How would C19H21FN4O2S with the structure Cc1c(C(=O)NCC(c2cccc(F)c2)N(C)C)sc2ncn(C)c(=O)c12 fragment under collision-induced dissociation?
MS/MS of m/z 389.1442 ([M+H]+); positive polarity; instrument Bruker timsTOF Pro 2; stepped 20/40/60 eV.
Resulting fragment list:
```
    138.001:5
    179.028:10
    207.024:100
    344.088:41 "C17H15FN3O2S+"
    389.145:7 "C19H22FN4O2S+"
```
